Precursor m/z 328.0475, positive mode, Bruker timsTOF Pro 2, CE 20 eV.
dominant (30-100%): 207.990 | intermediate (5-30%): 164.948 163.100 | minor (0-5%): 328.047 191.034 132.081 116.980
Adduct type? [M+H]+. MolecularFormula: C14H14FNO3S2. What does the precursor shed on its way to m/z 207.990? C8H8O. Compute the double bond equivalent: 8. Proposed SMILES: c1cccc(C2COCCN2S(=O)(=O)c2sccc2F)c1.
